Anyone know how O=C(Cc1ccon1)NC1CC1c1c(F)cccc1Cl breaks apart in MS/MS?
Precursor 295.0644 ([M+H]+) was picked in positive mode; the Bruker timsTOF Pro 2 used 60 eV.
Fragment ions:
82.0299	15
103.0551	5
107.0301	11	C7H4F+
108.0368	8	C7H5F+
130.0661	14
133.0456	100	C9H6F+
134.0533	72	C9H7F+
135.0499	29	C8H6FN+
136.0563	17	C8H7FN+
143.0065	78	C7H5ClF+
150.0727	6	C9H9FN+
171.0258	4	C11H4FO+
